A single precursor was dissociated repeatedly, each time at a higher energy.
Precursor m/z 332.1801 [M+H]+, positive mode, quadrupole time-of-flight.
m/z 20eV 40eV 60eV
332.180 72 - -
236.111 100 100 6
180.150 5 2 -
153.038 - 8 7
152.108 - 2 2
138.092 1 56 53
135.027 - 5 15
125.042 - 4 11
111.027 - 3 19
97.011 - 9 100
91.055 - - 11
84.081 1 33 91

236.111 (C13H18NOS+) is most intense at low collision energy but is overtaken by 97.011 (C5H5S+) at high collision energy.
What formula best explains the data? C18H25N3OS
Structure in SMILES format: C1CCN(C(=O)CCCc2cccs2)C1Cn1nc(C)cc1C
